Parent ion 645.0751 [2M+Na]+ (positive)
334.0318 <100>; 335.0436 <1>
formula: C14H11F2NO3S
instrument: Bruker timsTOF Pro 2
collision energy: 40 eV
ccs: 241.7
